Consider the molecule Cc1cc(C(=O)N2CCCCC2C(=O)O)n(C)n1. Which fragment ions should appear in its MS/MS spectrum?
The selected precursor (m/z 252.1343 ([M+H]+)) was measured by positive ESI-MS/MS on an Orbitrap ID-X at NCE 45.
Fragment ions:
<pre>
56.0492 5
69.0695 13
84.0804 30
97.0756 13
123.0549 100
128.0702 14
141.0655 10
252.1342 6
</pre>
